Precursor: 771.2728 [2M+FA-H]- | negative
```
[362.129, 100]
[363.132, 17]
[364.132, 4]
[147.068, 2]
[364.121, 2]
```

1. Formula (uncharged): C16H21N5O3S
2. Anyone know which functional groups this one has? amide; sulfonamide; benzene ring; piperidine
3. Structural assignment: CCC(=O)Nc1ccc(S(=O)(=O)N2CCCC(n3cncn3)C2)cc1
4. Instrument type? Bruker timsTOF Pro 2
5. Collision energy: 60 eV
6. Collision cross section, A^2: 257.1
